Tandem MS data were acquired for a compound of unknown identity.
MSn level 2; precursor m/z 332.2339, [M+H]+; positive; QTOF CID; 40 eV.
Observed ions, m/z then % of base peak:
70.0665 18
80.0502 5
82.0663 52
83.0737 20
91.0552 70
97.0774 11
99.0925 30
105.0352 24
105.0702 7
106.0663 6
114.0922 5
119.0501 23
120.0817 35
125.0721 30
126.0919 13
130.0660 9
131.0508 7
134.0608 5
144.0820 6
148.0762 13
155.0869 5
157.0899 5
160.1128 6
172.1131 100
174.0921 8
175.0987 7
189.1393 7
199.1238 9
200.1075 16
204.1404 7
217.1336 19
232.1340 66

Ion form [M+H]+; neutral M computed as 332.2339 - 1.0073 = 331.2266.
Mass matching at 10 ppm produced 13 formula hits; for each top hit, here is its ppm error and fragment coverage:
C12H29N9S -0.1 ppm, 58%
C19H29N3O2 +2.0 ppm, 100%
C12H26FN9O +6.6 ppm, 67%
The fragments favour C19H29N3O2 (+2.0 ppm; RDBE 7).
Peak-by-peak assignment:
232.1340 C14H18NO2+, loss of C5H12N2
172.1131 C12H14N+, loss of C7H16N2O2
125.0721 C6H9N2O+, loss of C13H21NO
120.0817 C8H10N+, loss of C11H20N2O2
119.0501 C8H7O+, loss of C11H23N3O
105.0352 C7H5O+, loss of C12H25N3O; benzoyl
99.0925 C5H11N2+, loss of C14H19NO2
91.0552 C7H7+, loss of C12H23N3O2; benzyl/tropylium
82.0663 C5H8N+, loss of C14H22N2O2
Here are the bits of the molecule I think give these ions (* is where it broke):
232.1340 *C(=O)c1ccc(CN2CC(C)OC(C)C2)cc1
125.0721 *C(=O)N1CCCC(N)C1
119.0501 *Cc1ccc(C(*)=O)cc1
105.0352 *C(=O)c1ccc(*)cc1
Answer: C19H29N3O2, CC1CN(Cc2ccc(C(=O)N3CCCC(N)C3)cc2)CC(C)O1
